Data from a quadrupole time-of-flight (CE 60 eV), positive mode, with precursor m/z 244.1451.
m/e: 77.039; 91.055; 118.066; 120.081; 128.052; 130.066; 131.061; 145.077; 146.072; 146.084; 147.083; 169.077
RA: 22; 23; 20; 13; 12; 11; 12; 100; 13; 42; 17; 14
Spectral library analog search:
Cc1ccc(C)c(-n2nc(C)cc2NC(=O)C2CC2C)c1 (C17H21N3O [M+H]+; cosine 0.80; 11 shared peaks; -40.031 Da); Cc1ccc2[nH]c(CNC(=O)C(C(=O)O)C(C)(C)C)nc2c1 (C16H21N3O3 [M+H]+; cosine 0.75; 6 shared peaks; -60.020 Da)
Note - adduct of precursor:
[M+H]+
Elemental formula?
C14H17N3O
What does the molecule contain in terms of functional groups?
amide; benzene ring; pyrazole
Structure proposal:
CC(=O)Nc1cc(C)nn1-c1ccc(C)cc1C
